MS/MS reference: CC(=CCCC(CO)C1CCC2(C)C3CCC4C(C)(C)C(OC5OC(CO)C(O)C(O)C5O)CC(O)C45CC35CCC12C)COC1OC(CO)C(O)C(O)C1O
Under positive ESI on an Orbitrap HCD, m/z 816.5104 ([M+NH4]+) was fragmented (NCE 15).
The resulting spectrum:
high (30-100%): 421.3463 [C30H45O+]	439.3569 [C30H47O2+]. mid (5-30%): 325.1125	403.3355 [C30H43+]	457.3668 [C30H49O3+]	601.4102 [C36H57O7+]. low (0-5%): 107.0847 [C8H11+]	109.1003 [C8H13+]	145.0488 [C6H9O4+]	163.0593 [C6H11O5+]	193.1581 [C13H21O+]	201.1629 [C15H21+]	245.1890 [C17H25O+]	313.2518 [C22H33O+]	583.3995 [C36H55O6+]	619.4194 [C36H59O8+].
